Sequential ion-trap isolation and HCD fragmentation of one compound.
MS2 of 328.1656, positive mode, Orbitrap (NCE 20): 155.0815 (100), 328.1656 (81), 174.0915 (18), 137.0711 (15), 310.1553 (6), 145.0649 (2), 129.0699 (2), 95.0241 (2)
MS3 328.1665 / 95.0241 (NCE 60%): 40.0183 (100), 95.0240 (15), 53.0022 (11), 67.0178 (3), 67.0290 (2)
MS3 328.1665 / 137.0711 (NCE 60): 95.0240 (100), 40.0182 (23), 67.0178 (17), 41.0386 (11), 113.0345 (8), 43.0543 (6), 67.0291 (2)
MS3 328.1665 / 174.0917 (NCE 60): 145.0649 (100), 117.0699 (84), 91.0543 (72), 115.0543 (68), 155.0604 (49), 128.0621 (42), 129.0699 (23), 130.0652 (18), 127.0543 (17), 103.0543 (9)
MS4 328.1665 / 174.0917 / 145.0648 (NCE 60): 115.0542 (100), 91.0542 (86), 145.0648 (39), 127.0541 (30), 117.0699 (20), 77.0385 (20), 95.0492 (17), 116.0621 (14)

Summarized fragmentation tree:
C18H22N3O3+, minus C14H19NO2 gives C4H3N2O+
C18H22N3O3+, minus C11H13NO2 gives C7H9N2O+
C18H22N3O3+, minus C7H10N2O2 gives C11H12NO+, minus CH3N gives C10H9O+
Fragmented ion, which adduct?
[M+H]+
What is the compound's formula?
C18H21N3O3
Resolved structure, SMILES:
OC(=O)C1CN(C(=O)c2ccn(C(C)C)n2)CC1c1ccccc1
